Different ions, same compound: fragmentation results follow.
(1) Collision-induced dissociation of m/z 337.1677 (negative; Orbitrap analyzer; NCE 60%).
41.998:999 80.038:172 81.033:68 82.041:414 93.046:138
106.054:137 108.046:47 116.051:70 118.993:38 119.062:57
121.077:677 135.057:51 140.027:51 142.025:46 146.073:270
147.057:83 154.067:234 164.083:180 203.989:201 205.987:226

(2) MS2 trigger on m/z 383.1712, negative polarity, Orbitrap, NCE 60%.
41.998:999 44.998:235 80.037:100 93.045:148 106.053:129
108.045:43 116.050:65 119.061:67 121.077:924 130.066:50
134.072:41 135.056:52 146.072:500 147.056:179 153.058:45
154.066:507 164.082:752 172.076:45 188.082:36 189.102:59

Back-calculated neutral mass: 338.1750 from 337.1677 as [M-H]-, 338.1730 from 383.1712 as [M+HCOO]-.
{"formula": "C19H22N4O2", "fragments": "from the [M+HCOO]- precursor, 164.082 C8H10N3O-, 154.066 C11H8N-, 146.072 C8H8N3-, 121.077 C7H9N2-, 41.998 CNO-", "smiles": "O=C(NC(CO)Cc1c[nH]c2ccccc12)C1CCc2nccn2C1"}
